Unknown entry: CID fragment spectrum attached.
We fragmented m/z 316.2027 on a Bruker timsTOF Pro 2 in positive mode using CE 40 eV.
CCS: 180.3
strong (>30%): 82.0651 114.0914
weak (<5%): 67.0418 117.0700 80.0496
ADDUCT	[M+H]+
NEUTRAL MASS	315.1947
PRECURSOR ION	C18H26N3O2+
FRAGMENTS	114.0914 C6H12NO+; 82.0651 C5H8N+; 67.0418 C4H5N+
FORMULA	C18H25N3O2
RDBE	8
GROUPS	amide; methoxy; tertiary amine; nitrile; benzene ring; pyrrolidine
SMILES	CCCN(Cc1ccc(C#N)cc1)C(=O)C1CC(OC)CN1C
NAME	(2S,4S)-N-[(4-cyanophenyl)methyl]-4-methoxy-1-methyl-N-propylpyrrolidine-2-carboxamide
